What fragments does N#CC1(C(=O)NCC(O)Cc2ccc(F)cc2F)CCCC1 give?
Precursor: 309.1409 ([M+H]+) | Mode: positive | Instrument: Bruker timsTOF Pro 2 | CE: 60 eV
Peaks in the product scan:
mz = np.array([65.0382, 67.0546, 77.0393, 94.0659, 101.0202, 107.0299, 127.0361, 133.0460, 151.0368, 153.0526])
intensity = np.array([2, 18, 2, 2, 7, 6, 100, 31, 16, 12])
annotation = ["C5H5+", "C5H7+", "", "", "", "", "C7H5F2+", "", "C9H5F2+", "C9H7F2+"]
CCS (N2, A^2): 170.5
